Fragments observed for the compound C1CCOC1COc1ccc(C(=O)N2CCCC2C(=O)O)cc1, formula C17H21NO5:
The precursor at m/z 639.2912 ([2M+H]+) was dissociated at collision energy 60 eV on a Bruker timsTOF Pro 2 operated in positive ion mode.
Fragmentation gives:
strong (>30%): 121.0288 [C7H5O2+] 205.0866 [C12H13O3+]
medium (5-30%): 85.0647 [C5H9O+]
Ion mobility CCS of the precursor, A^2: 244.9
